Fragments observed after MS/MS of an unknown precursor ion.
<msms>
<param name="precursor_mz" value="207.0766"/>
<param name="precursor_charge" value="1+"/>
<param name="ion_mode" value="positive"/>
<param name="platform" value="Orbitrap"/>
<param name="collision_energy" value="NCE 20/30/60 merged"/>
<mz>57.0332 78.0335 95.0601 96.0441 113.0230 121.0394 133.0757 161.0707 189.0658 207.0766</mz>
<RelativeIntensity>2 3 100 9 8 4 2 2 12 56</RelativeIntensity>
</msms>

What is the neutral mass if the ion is [M+H]+? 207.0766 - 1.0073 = 206.0693 Da.
3 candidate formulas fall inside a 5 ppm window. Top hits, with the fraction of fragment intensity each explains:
C10H10N2O3 +0.9 ppm, 100%
C8H12F2N2S +1.9 ppm, 78%
C7H11FN2O4 -4.7 ppm, 84%
C7H11FN2O4 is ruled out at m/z 189.0658, a fragment that C10H10N2O3 explains as C10H9N2O2+.
Consensus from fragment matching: C10H10N2O3 (+0.9 ppm error, RDBE 7).
The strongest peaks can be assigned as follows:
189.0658 C10H9N2O2+, loss of water (H2O)
121.0394 C6H5N2O+, loss of C4H6O2
113.0230 C5H5O3+, loss of C5H6N2
96.0441 C5H6NO+, loss of C5H5NO2
95.0601 C5H7N2+, loss of C5H4O3
Fragments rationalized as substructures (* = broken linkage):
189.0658 *C(=O)C1CC1C(=O)Nc1ccncc1
121.0394 *C(=O)Nc1ccncc1
113.0230 *C(=O)C1CC1C(=O)O
95.0601 *Nc1ccncc1
All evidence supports C10H10N2O3 with the connectivity O=C(O)C1CC1C(=O)Nc1ccncc1.
